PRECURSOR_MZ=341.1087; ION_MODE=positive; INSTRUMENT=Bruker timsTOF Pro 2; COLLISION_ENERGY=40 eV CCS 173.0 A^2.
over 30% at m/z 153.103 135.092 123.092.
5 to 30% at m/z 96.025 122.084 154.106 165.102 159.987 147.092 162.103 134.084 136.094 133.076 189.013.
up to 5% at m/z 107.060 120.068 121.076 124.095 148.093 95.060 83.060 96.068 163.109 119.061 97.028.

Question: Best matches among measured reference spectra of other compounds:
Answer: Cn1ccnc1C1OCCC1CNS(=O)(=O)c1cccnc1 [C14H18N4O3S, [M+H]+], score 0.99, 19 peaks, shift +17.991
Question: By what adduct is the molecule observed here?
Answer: [M+H]+
Question: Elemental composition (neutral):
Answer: C14H17FN4O3S
Question: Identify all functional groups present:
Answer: sulfonamide; pyridine; imidazole; aryl fluoride
Question: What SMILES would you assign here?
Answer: Cn1ccnc1C1OCCC1CNS(=O)(=O)c1cncc(F)c1
